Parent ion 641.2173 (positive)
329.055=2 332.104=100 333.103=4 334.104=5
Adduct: [2M+Na]+
Formula: C16H20ClNO3
Instrument: Bruker timsTOF Pro 2
Collision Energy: 40 eV
Ccs: 233.4
